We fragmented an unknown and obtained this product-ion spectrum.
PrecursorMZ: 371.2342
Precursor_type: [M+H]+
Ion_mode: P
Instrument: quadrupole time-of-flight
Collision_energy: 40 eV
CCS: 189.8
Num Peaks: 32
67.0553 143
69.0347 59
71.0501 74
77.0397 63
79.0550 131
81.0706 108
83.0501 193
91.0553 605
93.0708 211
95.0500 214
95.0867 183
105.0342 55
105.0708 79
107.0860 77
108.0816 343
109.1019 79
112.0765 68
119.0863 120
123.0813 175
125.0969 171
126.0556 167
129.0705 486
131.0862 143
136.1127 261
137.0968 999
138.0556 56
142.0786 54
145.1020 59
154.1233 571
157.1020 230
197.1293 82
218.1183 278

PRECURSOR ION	C22H31N2O3+
FORMULA	C22H30N2O3
SMILES	O=C(NCC1(c2ccccc2)CCOCC1)N1CC2(CCCO2)C1C1CC1
